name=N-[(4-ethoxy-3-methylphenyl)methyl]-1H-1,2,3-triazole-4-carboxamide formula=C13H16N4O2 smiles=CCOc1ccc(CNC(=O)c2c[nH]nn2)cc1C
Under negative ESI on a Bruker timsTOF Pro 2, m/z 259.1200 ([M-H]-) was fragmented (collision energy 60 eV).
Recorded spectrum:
158.0606:7[C10H8NO-] 134.0611:85[C8H8NO-] 132.0455:100[C8H6NO-] 131.0371:53 107.0492:22[C7H7O-] 89.0272:3 68.0248:5[C2H2N3-] 65.9977:6
CCS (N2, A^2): 183.3
